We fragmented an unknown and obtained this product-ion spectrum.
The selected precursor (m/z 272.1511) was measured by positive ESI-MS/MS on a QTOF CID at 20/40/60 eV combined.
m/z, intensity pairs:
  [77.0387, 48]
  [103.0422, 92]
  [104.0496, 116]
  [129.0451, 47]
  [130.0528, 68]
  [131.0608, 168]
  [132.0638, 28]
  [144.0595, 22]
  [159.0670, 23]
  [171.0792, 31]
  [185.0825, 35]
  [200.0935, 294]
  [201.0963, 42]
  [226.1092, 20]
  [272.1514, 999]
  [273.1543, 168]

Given [M+H]+, one obtains M = 272.1511 - 1.0073 = 271.1438 Da.
10 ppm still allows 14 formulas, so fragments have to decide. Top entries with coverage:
C14H17N5O +1.9 ppm, 78%
C11H18FN5O2 -2.3 ppm, 33%
C10H22FNO6 +2.6 ppm, 29%
C9H17F4N5 +6.7 ppm, 39%
C13H21NO5 +6.8 ppm, 33%
Given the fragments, C14H17N5O is the most plausible formula (+1.9 ppm; RDBE 9).
Top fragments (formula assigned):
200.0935 C10H10N5+, loss of C4H8O
185.0825 C10H9N4+, loss of C4H9NO
77.0387 C6H5+, loss of C8H13N5O; phenyl
It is 3-({3-methyl-[1,2,4]triazolo[3,4-a]phthalazin-6-yl}amino)butan-1-ol, C14H17N5O; SMILES string Cc1nnc2c3ccccc3c(NC(C)CCO)nn12.
Spatial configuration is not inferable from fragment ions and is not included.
